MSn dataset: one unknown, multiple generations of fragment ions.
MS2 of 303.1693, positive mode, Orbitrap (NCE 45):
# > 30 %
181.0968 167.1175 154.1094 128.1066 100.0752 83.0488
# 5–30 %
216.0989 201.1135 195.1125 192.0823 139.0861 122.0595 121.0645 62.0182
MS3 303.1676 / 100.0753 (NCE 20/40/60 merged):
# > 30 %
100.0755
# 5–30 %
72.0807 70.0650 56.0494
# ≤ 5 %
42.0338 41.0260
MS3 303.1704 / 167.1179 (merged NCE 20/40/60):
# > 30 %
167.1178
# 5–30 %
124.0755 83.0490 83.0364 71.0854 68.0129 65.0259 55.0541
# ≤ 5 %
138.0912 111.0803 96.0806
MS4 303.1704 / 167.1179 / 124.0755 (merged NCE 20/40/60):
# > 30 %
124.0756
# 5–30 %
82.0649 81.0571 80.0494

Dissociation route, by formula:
C17H23N2O3+, minus C8H8O2 gives C9H15N2O+, minus C2H5N gives C7H10NO+
- Adduct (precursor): [M+H]+
- Which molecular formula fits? C17H22N2O3
- Candidate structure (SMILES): Cc1ccccc1OCC(=O)NN=C1CC(=O)CC(C)(C)C1
